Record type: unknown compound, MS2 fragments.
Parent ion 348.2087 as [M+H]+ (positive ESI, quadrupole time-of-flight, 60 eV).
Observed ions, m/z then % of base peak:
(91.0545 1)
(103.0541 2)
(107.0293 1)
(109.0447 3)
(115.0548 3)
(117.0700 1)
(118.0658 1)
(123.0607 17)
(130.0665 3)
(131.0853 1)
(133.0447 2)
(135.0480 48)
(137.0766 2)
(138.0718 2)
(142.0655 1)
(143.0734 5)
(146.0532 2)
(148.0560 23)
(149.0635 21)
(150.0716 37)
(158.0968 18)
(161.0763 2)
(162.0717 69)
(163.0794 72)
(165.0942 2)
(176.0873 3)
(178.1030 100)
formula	C19H26FN3O2
smiles	N1(CC(=O)N2CCCC(NC(C)=O)C2)CCCc2c(C)ccc(F)c21
